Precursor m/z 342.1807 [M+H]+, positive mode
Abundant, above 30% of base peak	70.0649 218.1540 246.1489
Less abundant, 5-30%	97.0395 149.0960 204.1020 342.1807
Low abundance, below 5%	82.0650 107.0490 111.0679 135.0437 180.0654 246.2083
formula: C19H23N3O3
fragments: 246.1489 C15H20NO2+; 218.1540 C14H20NO+; 149.0960 C10H13O+; 97.0395 C4H5N2O+; 70.0649 C4H8N+
diagnostic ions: 70.0649 = pyrrolinium (proline/pyrrolidine immonium)
smiles: CC(C)c1ccc(OCC(=O)N2CCC(Oc3ncccn3)C2)cc1
instrument: Orbitrap ID-X
collision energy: NCE 20%
